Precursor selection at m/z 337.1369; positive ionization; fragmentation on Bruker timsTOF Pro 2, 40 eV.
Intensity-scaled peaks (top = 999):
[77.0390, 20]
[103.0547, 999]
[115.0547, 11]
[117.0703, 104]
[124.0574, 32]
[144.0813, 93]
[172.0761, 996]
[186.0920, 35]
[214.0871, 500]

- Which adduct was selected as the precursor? [M+H]+
- So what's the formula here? C17H18F2N2O3
- Which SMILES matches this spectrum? Cc1nc(CCC(=O)N2CC(O)(C(F)F)C2)oc1-c1ccccc1
